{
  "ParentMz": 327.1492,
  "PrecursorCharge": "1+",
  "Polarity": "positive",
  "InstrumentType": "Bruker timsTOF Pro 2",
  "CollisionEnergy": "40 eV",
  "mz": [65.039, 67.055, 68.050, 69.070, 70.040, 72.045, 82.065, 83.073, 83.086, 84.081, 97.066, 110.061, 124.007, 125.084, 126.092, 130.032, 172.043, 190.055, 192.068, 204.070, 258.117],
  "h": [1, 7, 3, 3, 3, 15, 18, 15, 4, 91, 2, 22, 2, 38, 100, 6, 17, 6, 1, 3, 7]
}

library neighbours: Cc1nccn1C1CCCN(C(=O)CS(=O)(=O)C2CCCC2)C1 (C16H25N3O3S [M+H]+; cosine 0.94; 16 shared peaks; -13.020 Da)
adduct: [M+H]+
neutral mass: 326.1413
formula: C14H22N4O3S
precursor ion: C14H23N4O3S+
fragments: 126.092 C7H12NO+; 110.061 C6H8NO+; 84.081 C5H10N+
smiles: S(=O)(=O)(CC(=O)N1CCCC(n2cncn2)C1)C1CCCC1
